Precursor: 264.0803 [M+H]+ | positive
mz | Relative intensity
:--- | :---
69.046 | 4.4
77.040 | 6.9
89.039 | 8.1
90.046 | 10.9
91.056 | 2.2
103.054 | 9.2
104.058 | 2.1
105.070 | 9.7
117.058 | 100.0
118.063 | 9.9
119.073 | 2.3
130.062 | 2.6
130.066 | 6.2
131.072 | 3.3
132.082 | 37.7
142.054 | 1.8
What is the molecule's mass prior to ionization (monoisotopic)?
263.0728
What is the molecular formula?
C12H13N3O2S
Q: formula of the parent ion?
C12H14N3O2S+
Give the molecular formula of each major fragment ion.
132.082 C9H10N+, 130.066 C9H8N+, 117.058 C8H7N+, 105.070 C8H9+, 103.054 C8H7+, 90.046 C7H6+, 89.039 C7H5+, 77.040 C6H5+
Structure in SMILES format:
Cc1cccc2c1CCN2S(=O)(=O)c1cn[nH]c1
Which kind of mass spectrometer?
Bruker timsTOF Pro 2
Which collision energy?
60 eV
CCS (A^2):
164.0
